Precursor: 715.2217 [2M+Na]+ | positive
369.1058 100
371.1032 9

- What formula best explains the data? C15H20F2N2O3S
- Which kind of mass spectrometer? Bruker timsTOF Pro 2
- Collision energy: stepped 20/40/60 eV
- CCS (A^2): 242.2
